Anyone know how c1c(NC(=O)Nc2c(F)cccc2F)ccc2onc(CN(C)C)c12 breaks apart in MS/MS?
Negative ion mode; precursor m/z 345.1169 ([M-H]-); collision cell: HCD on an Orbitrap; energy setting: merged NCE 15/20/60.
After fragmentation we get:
Peak m/z,rel. int.
83.0250,2
88.0191,3
128.0313,100
132.0325,90
140.0462,2
190.0977,11
268.0518,4
325.1093,3
